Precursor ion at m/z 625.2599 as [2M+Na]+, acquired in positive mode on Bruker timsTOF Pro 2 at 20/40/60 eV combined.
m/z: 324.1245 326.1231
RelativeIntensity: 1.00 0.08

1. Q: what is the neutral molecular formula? C14H23NO4S
2. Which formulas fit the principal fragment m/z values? 324.1245 C14H23NNaO4S+
